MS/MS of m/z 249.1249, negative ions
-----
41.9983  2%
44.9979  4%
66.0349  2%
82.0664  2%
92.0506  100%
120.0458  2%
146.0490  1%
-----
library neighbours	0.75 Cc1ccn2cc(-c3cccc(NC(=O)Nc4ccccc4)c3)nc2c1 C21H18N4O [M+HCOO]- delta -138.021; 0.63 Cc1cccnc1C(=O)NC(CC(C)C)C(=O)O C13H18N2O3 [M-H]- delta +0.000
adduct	[M-H]-
neutral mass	250.1317
formula	C13H18N2O3
fragments	92.0506 C6H6N-, 44.9979 CHO2-
groups	carboxylic acid; amide; pyridine
smiles	Cc1cncc(C(=O)NC(CC(C)C)C(=O)O)c1
instrument	Orbitrap ID-X
collision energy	NCE 60
